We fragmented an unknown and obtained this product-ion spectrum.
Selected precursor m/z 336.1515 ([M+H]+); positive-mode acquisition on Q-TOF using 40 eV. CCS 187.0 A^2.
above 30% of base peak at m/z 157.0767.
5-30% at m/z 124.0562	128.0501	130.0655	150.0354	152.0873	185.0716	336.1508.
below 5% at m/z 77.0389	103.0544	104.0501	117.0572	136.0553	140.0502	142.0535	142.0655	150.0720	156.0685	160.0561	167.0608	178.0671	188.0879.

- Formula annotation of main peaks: 185.0716 C11H9N2O+, 152.0873 C9H11FN+, 150.0354 C8H5FNO+, 130.0655 C9H8N+, 124.0562 C7H7FN+
- The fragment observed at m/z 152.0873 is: C9H11FN+
- If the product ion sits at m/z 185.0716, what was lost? C9H10FN
- From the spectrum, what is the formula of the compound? C20H18FN3O
- What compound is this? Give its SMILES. O=C(Cc1cnn(-c2ccccc2)c1)N1CCCc2ccc(F)cc21
